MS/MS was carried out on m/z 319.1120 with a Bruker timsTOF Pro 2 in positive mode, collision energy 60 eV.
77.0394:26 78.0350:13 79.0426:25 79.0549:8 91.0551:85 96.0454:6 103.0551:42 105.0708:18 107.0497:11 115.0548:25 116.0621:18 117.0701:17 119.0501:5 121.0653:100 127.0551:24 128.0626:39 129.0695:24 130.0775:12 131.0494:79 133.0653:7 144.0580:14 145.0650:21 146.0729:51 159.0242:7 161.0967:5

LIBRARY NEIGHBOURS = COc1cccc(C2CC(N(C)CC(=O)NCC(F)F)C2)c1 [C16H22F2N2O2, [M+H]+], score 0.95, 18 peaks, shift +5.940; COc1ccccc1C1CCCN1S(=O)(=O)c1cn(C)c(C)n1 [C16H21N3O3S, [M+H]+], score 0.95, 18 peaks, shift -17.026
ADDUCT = [M+H]+
FORMULA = C16H18N2O3S
FRAGMENTS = 146.0729 C10H10O+; 131.0494 C9H7O+; 128.0626 C10H8+; 121.0653 C8H9O+; 103.0551 C8H7+; 91.0551 C7H7+; 79.0426 C5H5N+; 77.0394 C6H5+
SMILES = COc1ccc(C(NS(=O)(=O)c2cccnc2)C2CC2)cc1
